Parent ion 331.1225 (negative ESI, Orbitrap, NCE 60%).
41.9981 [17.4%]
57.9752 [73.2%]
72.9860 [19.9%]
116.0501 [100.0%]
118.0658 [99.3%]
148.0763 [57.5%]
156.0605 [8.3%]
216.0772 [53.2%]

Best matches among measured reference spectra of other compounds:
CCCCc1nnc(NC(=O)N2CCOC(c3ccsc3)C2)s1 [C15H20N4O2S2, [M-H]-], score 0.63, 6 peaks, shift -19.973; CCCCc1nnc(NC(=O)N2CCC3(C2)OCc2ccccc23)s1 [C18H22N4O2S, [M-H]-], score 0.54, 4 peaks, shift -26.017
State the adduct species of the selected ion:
[M-H]-
What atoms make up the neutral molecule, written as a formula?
C16H20N4O2S
What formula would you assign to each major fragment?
148.0763 C9H10NO-; 118.0658 C8H8N-; 116.0501 C8H6N-
Which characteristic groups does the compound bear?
alcohol, urea, benzene ring
Can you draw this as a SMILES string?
CCCCc1nnc(NC(=O)N2CC(CO)c3ccccc32)s1
